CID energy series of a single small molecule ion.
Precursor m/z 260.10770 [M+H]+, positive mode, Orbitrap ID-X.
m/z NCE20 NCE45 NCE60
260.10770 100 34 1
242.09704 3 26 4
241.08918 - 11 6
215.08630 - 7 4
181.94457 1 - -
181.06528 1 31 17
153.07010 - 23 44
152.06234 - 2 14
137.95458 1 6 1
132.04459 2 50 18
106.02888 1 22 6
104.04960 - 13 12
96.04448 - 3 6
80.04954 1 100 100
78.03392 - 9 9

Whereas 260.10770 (C18H14NO+) is the most intense fragment under gentle conditions, 80.04954 (C5H6N+) prevails under harsh ones.
Question: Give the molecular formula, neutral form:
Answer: C18H13NO
Question: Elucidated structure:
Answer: O=C(C=Cc1ccc2ccccc2c1)c1cccnc1
